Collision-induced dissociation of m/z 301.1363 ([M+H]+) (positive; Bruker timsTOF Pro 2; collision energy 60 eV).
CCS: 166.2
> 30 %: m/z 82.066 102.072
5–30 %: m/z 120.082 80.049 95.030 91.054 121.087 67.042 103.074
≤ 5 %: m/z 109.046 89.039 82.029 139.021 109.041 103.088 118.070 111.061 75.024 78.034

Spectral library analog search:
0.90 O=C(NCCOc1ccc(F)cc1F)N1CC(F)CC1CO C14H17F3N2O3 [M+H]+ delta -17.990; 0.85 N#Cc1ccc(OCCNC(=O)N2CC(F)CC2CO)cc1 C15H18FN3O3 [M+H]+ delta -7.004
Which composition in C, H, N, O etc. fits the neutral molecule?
C14H18F2N2O3
Structural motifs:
alcohol, urea, benzene ring, pyrrolidine, aryl fluoride
Write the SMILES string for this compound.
O=C(NCCOc1ccccc1F)N1CC(F)CC1CO
